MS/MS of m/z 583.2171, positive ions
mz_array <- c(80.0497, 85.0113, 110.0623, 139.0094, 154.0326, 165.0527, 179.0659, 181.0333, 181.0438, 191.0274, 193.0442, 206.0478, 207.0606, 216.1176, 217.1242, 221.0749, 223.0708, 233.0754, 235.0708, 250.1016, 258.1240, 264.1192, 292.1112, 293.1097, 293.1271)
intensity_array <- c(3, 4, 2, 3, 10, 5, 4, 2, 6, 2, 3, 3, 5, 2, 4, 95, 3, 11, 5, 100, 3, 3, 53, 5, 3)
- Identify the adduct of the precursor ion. [2M+H]+
- Neutral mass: 291.1041
- Based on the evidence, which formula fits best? C14H17N3O2S
- What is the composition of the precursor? C28H35N6O4S2+
- Which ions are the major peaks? 292.1112 C14H18N3O2S+; 250.1016 C12H16N3OS+; 233.0754 C12H13N2OS+; 221.0749 C11H13N2OS+; 181.0438 C8H9N2OS+
- Please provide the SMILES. C(C)(=O)N1CCC(c2nc(-c3c(C)noc3C)cs2)C1
- Which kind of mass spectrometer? Bruker timsTOF Pro 2
- CE: 60 eV
- Collision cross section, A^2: 226.0
